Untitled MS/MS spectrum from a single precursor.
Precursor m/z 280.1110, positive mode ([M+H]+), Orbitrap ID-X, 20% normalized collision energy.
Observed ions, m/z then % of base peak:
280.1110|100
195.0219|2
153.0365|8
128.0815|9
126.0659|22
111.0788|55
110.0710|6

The [M+H]+ assignment implies a neutral mass of 280.1110 - 1.0073 = 279.1037 Da.
5 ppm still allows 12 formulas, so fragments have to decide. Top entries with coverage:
C13H17N3O2S -1.5 ppm, 100%
C10H15F2N3O4 +2.4 ppm, 90%
C11H11F2N7 -2.4 ppm, 62%
The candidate C13H17N3O2S wins on explained fragment intensity; error -1.5 ppm, RDBE 7.
Explained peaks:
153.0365 C8H9OS+, loss of C5H9N3O
111.0788 C5H9N3+, loss of C8H9O2S
110.0710 C5H8N3+, loss of C8H10O2S
Q: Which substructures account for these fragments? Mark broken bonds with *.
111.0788 *Cc1nnc(C)n1C
110.0710 *Cc1nnc(C)n1C
Identified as 3-[(3,4-dimethylbenzenesulfonyl)methyl]-4,5-dimethyl-4H-1,2,4-triazole (C13H17N3O2S); SMILES: Cc1ccc(S(=O)(=O)Cc2nnc(C)n2C)cc1C
